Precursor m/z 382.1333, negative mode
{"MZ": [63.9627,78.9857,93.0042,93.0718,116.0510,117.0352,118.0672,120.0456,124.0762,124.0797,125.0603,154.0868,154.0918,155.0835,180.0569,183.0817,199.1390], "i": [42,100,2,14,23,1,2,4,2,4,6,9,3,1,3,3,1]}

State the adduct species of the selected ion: [M+HCOO]-. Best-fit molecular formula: C17H23NO4S. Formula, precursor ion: C18H24NO6S-. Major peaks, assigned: 154.0868 C8H12NO2-, 116.0510 C8H6N-, 93.0718 C7H9-, 78.9857 CH3O2S-, 63.9627 O2S-. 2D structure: CS(=O)(=O)Cc1ccccc1CNC(=O)C1CC12CCOCC2. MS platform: Bruker timsTOF Pro 2. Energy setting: 60 eV. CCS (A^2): 186.8.
